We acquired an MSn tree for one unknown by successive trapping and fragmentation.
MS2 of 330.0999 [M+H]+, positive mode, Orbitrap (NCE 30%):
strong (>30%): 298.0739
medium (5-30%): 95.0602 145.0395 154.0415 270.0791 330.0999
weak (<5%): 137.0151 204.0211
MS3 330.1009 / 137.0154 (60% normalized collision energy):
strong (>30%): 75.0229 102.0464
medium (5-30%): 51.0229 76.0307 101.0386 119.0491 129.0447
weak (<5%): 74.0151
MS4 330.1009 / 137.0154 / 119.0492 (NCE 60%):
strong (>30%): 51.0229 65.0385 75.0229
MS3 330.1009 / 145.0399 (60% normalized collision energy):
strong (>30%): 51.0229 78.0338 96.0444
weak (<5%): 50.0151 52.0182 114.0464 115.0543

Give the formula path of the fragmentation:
C17H17ClN3O2+, minus C9H11N3O2 gives C8H6Cl+
C17H17ClN3O2+, minus C9H12ClNO gives C8H5N2O+
Which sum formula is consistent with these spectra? C17H16ClN3O2. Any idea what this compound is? 2-{[2-(2-chlorophenyl)-2-methoxyethyl]amino}-4H-pyrido[1,2-a]pyrimidin-4-one. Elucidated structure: Clc1ccccc1C(CNc1cc(=O)n2ccccc2n1)OC.
